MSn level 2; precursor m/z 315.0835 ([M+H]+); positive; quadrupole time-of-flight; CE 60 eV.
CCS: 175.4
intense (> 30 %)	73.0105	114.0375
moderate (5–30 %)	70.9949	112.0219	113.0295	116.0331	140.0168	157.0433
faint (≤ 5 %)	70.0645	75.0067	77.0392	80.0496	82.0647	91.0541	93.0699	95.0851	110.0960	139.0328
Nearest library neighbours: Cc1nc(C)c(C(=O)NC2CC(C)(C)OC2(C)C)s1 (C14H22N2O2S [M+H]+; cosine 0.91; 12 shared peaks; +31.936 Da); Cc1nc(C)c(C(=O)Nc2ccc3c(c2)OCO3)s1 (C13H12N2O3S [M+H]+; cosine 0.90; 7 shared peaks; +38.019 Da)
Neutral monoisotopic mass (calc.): 314.0759
Formulas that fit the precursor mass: C21H14OS (-1.0 ppm), C13H18N2O3S2 (+1.1 ppm), C11H19ClO8 (-2.0 ppm), C12H23ClO3S2 (-4.7 ppm); 69 CHNOPSFCl formulas within 10 ppm
What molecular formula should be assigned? C13H18N2O3S2
Identify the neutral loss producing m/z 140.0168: C7H13NO2S
Identity: N-{8,8-dioxo-8lambda6-thiabicyclo[3.2.1]octan-3-yl}-2,4-dimethyl-1,3-thiazole-5-carboxamide
Annotated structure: Cc1nc(C)c(C(=O)NC2CC3CCC(C2)S3(=O)=O)s1
